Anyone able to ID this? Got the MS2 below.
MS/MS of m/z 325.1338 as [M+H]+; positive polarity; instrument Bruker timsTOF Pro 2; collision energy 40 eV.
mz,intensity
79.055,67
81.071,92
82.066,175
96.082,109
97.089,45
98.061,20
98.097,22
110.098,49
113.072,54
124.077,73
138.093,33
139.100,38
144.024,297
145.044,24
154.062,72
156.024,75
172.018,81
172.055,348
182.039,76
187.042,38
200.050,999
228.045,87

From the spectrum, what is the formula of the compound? C14H20N4O3S
Give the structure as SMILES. O=C(COc1nsnc1N1CCOCC1)N1CCC2CC2C1
